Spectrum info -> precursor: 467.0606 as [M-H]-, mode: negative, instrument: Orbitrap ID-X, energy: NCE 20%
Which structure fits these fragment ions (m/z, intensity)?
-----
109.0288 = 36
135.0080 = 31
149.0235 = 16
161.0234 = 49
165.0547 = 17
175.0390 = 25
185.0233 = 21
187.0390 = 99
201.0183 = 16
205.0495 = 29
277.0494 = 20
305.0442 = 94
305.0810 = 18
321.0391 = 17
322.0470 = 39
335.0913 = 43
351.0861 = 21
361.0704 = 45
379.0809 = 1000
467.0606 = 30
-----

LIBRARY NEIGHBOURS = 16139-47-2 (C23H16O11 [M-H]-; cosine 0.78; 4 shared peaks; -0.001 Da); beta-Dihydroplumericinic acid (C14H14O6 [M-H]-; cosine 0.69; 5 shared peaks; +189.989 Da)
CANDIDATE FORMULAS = C18H17ClN4O9 (-1.1 ppm), C11H20Cl2F2N8O4S (+1.2 ppm), C20H20Cl2FN4O2P (-1.3 ppm), C17H21ClO13 (+1.7 ppm), C23H16O11 (-3.0 ppm); 233 CHNOPSFCl formulas within 5 ppm
FORMULA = C23H16O11
PRECURSOR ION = C23H15O11-
SMILES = O=C(O)c1cc(=O)c2c(OCC(O)COc3cccc4oc(C(=O)O)cc(=O)c34)cccc2o1
NAME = cromolyn
